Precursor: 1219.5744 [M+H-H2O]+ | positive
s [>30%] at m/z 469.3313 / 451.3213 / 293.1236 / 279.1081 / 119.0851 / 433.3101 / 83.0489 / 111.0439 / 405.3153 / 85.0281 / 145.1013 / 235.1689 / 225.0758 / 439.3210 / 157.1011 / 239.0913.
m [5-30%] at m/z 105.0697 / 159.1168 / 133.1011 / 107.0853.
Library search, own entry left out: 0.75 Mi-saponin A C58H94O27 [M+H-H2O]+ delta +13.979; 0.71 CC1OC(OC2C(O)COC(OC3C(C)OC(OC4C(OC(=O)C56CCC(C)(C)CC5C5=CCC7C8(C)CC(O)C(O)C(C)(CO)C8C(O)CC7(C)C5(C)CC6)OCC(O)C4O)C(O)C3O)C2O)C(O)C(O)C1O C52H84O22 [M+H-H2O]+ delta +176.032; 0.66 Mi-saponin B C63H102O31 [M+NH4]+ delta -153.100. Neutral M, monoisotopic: 1236.5775. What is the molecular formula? C58H92O28. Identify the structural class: Lipids and lipid-like molecules > Prenol lipids > Terpene glycosides. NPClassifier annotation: Terpenoids > Triterpenoids > Oleanane triterpenoids. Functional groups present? carboxylic acid; ester; alcohol; glycoside. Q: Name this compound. Butyroside C. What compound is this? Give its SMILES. CC1OC(OC2C(O)COC(OC3C(C)OC(OC4C(OC(=O)C56CCC(C)(C)CC5C5=CCC7C8(C)CC(O)C(OC9OC(C(=O)O)C(O)C(O)C9O)C(C)(CO)C8C(O)CC7(C)C5(C)CC6)OCC(O)C4O)C(O)C3O)C2O)C(O)C(O)C1O. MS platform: Orbitrap ID-X. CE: merged NCE 15/20/60.
